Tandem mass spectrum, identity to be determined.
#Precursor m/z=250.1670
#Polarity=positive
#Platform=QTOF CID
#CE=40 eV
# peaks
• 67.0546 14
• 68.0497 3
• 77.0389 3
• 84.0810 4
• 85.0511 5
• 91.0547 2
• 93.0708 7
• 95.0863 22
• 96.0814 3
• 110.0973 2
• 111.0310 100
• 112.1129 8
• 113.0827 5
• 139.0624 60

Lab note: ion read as [M+H]+, so M = 250.1670 - 1.0073 = 249.1597 Da.
Mass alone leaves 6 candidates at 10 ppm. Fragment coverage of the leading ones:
C9H20FN5O2 -1.5 ppm, 25%
C12H19N5O +3.1 ppm, 98%
C10H24N3O2P -3.6 ppm, 24%
C12H27NS2 +4.9 ppm, 30%
C11H23NO5 +8.4 ppm, 5%
The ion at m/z 113.0827 discriminates the candidates: C12H19N5O gives C4H9N4+, while C12H27NS2 offers no subformula.
C12H19N5O was retained as the molecular formula: +3.1 ppm, RDBE 6, best fragment agreement.
Breaking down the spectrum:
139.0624 C5H7N4O+, loss of C7H13N
112.1129 C7H14N+, loss of C5H6N4O
111.0310 C3H3N4O+, loss of C9H17N
95.0863 C7H11+, loss of C5H9N5O
67.0546 C5H7+, loss of C7H13N5O
Which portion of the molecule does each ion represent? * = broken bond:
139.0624 *C(=O)Nc1cn(CC)nn1
112.1129 *N1CCCC2(CC2)C1
111.0310 *C(=O)Nc1cn(*)nn1
95.0863 *CCCC1(C*)CC1
We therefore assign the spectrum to CCn1cc(NC(=O)N2CCCC3(CC3)C2)nn1, a compound of formula C12H19N5O.
